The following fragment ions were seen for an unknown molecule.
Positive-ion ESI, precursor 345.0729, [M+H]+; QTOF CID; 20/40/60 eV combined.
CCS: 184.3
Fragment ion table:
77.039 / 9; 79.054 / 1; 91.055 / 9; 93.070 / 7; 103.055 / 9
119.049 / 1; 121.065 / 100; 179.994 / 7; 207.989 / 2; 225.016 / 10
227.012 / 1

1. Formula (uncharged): C17H16N2O2S2
2. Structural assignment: c1sccc1-c1nc(CC(=O)NC2CCCc3occc32)cs1
